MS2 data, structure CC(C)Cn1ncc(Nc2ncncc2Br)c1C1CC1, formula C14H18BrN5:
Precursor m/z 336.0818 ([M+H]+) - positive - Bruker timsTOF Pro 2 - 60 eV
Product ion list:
92.0503 (191) = C6H6N+
107.0480 (172)
119.0484 (275) = C6H5N3+
119.0608 (422) = C7H7N2+
129.0459 (186)
146.0726 (1000)
157.9480 (736) = C4H3BrN2+
158.0597 (162)
158.0711 (659)
159.0696 (674)
172.0874 (225)
173.0834 (759)
173.9672 (433) = C4H5BrN3+
185.9690 (453)
186.0793 (235)
200.0931 (155) = C10H10N5+
